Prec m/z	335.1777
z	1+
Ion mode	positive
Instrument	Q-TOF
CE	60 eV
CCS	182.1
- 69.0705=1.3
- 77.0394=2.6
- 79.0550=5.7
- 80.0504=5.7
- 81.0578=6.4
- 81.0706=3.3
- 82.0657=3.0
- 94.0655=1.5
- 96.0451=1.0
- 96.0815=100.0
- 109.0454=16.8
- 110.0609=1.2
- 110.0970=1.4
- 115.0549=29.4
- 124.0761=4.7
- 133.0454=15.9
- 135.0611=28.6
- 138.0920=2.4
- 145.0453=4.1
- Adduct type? [M+H]+
- Composition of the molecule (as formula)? C18H23FN2O3
- Which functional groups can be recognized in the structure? amide, alcohol, benzene ring, piperidine, aryl fluoride
- Propose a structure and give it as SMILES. CNC(=O)CC1(O)CCCN(C(=O)CC=Cc2ccc(F)cc2)C1
